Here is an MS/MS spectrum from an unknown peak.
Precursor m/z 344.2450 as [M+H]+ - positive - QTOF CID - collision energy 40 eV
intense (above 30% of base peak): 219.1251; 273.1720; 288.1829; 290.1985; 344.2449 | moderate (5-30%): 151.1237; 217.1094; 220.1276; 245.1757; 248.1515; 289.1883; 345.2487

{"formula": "C19H29N5O", "smiles": "C=C(C)Cn1c(C(=O)N2CCCC2)nnc1N1CC2CCCCC2C1"}
